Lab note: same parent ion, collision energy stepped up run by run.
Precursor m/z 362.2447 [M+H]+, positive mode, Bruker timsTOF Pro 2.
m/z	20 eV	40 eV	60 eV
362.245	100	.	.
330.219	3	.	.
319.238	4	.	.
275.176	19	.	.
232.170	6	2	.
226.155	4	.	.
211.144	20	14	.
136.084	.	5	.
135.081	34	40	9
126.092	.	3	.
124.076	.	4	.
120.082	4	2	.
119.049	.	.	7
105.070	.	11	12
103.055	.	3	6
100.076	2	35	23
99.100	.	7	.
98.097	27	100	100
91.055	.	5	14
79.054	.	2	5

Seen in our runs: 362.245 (C20H32N3O3+) tops the low-energy scan, 98.097 (C6H12N+) tops the high-energy scan.
{"fragments": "275.176 C16H23N2O2+; 211.144 C11H19N2O2+; 135.081 C9H11O+; 105.070 C8H9+; 100.076 C5H10NO+; 98.097 C6H12N+; 91.055 C7H7+", "formula": "C20H31N3O3", "smiles": "C1(CN2CCOCC2)CCN(C(=O)NCc2ccc(COC)cc2)CC1"}
